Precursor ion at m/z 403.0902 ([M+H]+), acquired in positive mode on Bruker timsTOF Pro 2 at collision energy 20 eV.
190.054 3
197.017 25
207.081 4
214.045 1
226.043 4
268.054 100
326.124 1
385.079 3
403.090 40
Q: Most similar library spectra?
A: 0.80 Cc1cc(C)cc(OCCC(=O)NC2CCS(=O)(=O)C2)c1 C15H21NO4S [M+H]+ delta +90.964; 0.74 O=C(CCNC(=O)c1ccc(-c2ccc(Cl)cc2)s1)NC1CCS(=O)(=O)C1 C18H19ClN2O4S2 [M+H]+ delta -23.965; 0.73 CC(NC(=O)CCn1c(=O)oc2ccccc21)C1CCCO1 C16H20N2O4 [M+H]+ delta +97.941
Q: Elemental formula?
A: C17H20ClFN2O4S
Q: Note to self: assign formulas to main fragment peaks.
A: 385.079 C17H19ClFN2O3S+, 268.054 C13H12ClFNO2+, 226.043 C11H10ClFNO+
Q: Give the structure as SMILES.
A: O=C(CCNC(=O)C1CC1c1c(F)cccc1Cl)NC1CCS(=O)(=O)C1
